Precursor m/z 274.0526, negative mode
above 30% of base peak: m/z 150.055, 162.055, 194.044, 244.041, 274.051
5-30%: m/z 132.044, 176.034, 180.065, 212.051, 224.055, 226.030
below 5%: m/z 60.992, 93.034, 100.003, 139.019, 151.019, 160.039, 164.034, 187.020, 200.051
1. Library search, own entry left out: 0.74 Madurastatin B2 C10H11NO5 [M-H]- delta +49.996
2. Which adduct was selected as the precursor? [M-H]-
3. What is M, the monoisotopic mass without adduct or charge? 275.0605
4. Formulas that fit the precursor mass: C6H12ClF2N5O3 (+0.7 ppm), C9H13F4NO2S (-1.6 ppm), C11H11F2NO5 (-2.4 ppm); 18 CHNOPSFCl formulas within 5 ppm
5. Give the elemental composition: C11H11F2NO5
6. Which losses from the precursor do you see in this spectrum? CH2O (formaldehyde) to 244.041
7. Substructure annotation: carboxylic acid; amide; alcohol; benzene ring
8. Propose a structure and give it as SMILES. C(=O)(NC(CO)C(=O)O)c1ccccc1OC(F)F
9. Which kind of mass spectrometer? Orbitrap ID-X
10. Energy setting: NCE 20%
